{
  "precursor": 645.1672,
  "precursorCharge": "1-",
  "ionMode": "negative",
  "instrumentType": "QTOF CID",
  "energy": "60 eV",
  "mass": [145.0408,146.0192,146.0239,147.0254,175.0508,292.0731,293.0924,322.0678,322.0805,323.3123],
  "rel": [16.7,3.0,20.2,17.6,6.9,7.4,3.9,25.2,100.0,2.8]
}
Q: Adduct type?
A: [2M-H]-
Q: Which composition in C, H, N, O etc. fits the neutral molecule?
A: C15H12F3N3O2
Q: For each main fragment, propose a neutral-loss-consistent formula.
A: 322.0805 C15H11F3N3O2-; 175.0508 C9H7N2O2-; 145.0408 C8H5N2O-
Q: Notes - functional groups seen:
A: amide; pyridine; trifluoromethyl
Q: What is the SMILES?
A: O=C(Nc1cnc2c(c1)COCC2)c1ccc(C(F)(F)F)nc1
